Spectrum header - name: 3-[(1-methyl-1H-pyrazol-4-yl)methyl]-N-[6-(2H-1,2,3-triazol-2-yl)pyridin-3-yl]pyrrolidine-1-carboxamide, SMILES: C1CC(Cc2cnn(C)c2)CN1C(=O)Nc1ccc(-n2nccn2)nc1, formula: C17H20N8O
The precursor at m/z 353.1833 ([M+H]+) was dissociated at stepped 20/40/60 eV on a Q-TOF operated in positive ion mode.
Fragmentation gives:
91.030/0.04 [C5H3N2+]
95.061/0.06 [C5H7N2+]
106.040/0.08 [C5H4N3+]
107.024/0.06
119.024/0.11 [C6H3N2O+]
134.035/0.21 [C6H4N3O+]
149.108/0.04 [C9H13N2+]
161.046/0.60
166.134/0.28 [C9H16N3+]
188.057/1.00 [C8H6N5O+]
192.113/0.22 [C10H14N3O+]
353.184/0.31 [C17H21N8O+]
